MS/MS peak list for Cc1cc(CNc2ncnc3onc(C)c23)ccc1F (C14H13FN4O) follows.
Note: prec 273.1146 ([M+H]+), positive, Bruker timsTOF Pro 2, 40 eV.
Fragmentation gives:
[mz:77.0398 int:6, mz:103.0554 int:11, mz:123.0612 int:100 <C8H8F+>, mz:138.0723 int:3 <C8H9FN+>]
